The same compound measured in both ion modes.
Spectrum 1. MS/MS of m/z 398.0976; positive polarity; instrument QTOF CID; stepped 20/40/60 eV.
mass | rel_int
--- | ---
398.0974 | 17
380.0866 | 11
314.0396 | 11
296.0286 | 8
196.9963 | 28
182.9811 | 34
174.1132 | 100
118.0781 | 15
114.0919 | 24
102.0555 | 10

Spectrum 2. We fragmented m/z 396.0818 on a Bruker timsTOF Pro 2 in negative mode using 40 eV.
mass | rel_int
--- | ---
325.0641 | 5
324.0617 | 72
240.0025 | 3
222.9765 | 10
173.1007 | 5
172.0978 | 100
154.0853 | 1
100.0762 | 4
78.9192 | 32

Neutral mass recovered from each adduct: 397.0903 from 398.0976 as [M+H]+, 397.0891 from 396.0818 as [M-H]-.
{"formula": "C18H24BrNO4", "fragments": "from the [M-H]- precursor, 324.0617 C15H19BrNO2-, 222.9765 C10H8BrO-, 172.0978 C8H14NO3-, 100.0762 C5H10NO-, 78.9192 Br-", "smiles": "Cc1cc(CCC(=O)N(CCC(=O)O)C2CCOCC2)ccc1Br"}
